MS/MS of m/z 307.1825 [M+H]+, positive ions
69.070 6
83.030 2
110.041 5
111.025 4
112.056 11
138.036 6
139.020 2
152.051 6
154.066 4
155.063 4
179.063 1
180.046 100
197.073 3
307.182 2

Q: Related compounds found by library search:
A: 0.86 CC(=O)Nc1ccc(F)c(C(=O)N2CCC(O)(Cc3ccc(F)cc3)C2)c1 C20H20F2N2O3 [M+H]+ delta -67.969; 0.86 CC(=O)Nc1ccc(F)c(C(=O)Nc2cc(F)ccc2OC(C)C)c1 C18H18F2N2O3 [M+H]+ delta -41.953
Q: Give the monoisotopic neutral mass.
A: 306.1744
Q: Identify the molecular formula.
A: C17H23FN2O2
Q: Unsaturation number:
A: 7
Q: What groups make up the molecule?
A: amide, benzene ring, aryl fluoride
Q: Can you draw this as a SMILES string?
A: CC(=O)Nc1ccc(F)c(C(=O)NCCCC2CCCC2)c1
Q: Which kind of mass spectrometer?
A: Bruker timsTOF Pro 2
Q: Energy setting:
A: 40 eV
Q: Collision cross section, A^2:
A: 178.8
